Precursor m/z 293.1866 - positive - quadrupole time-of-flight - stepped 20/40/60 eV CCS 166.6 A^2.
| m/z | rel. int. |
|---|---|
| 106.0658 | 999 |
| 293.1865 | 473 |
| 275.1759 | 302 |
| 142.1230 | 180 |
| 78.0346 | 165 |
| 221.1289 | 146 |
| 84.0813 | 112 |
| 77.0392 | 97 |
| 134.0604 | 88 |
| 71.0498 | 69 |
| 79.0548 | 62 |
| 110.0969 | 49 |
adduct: [M+H]+
formula: C16H24N2O3
smiles: CC1(C)CN(C(=O)c2ncccc2CC)CC(COC)O1
name: 4-(3-ethylpyridine-2-carbonyl)-6-(methoxymethyl)-2,2-dimethylmorpholine
